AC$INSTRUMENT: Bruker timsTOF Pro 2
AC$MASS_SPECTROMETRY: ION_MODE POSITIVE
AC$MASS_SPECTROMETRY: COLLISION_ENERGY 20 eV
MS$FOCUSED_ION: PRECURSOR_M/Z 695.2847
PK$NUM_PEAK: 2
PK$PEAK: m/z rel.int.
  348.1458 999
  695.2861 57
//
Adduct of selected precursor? [2M+H]+
MONOISOTOPIC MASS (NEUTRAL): 347.1382
Molecular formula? C19H17N5O2
